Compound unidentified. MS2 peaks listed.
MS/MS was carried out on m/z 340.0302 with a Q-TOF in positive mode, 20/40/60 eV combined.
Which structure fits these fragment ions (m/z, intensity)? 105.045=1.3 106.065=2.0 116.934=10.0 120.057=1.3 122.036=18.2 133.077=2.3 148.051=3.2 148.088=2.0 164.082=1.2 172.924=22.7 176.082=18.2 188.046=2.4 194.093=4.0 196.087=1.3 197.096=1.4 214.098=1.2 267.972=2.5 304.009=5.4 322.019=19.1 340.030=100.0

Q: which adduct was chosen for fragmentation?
[M+H]+
Calculated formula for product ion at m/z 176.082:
C9H10N3O+
Empirical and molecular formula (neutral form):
C13H14BrN3O3
Number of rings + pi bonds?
8
Predicted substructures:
amide; furan; pyrazole; aryl bromide
Q: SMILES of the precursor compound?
O=C(Nc1cc(C2CCCOC2)[nH]n1)c1ccc(Br)o1
What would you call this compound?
5-bromo-N-[5-(oxan-3-yl)-1H-pyrazol-3-yl]furan-2-carboxamide
